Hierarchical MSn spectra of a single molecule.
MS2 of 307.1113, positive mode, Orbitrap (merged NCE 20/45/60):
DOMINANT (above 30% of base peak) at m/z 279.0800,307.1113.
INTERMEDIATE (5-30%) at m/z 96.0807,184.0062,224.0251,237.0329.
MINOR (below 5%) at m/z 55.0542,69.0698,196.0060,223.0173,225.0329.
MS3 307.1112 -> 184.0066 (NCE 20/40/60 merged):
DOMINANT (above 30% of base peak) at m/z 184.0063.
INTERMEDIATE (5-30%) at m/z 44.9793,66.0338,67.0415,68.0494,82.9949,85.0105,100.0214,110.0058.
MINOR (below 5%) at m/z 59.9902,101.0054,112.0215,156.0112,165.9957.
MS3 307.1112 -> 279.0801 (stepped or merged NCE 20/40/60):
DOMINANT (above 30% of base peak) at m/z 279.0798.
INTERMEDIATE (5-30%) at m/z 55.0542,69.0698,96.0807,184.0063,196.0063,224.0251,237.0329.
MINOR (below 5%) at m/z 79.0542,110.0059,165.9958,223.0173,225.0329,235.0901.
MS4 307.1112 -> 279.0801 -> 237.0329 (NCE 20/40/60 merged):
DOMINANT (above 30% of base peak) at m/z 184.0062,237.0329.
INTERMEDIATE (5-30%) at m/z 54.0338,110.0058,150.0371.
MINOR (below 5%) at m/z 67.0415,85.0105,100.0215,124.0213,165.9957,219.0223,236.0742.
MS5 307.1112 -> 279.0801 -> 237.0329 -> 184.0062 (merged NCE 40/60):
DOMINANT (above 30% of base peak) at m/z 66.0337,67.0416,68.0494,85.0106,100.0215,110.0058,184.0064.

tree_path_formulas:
C15H19N2O3S+ -(C2H4)-> C13H15N2O3S+ -(C3H6)-> C10H9N2O3S+ -(C3H3N)-> C7H6NO3S+
1. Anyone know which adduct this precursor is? [M+H]+
2. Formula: C15H18N2O3S
3. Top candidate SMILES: CCOC(=O)c1sc2nc3n(c(=O)c2c1C)CCCCC3
